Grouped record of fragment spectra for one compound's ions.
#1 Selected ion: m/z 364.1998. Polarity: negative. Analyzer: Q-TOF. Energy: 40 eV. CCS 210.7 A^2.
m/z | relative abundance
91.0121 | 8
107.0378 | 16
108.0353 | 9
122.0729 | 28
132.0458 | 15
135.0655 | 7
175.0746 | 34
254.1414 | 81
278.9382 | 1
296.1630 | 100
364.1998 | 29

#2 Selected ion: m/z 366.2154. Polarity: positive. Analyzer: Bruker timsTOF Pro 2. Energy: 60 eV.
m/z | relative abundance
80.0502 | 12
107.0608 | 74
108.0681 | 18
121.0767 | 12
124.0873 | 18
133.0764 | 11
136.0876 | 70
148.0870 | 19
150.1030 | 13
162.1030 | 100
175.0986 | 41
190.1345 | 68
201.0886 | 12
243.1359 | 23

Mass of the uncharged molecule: 365.2071 from 364.1998 as [M-H]-; 365.2081 from 366.2154 as [M+H]+.
formula	C18H23N9
fragments	from the [M-H]- precursor, 296.1630 C15H18N7-; 175.0746 C7H7N6-; 132.0458 C6H4N4-; 122.0729 C6H8N3-; 107.0378 C4H3N4-
smiles	N(c1cc(-n2cccn2)nc(N)n1)C1CCCN(c2cc(C)nc(C)n2)C1
name	N4-[1-(2,6-dimethylpyrimidin-4-yl)piperidin-3-yl]-6-(1H-pyrazol-1-yl)pyrimidine-2,4-diamine
